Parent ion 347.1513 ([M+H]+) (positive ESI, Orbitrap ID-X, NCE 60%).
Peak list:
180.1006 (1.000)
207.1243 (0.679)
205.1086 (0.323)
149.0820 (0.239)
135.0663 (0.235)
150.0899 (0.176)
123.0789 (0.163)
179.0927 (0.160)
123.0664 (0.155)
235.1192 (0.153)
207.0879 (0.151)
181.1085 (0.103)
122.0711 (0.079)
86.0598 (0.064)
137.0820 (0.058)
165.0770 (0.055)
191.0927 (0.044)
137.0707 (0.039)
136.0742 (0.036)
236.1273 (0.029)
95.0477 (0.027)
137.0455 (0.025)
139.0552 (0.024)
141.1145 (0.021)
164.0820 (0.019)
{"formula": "C17H19FN4O3", "smiles": "CC(Oc1ccc(F)cc1)C(=O)Nc1cc(N2CCOCC2)ncn1"}
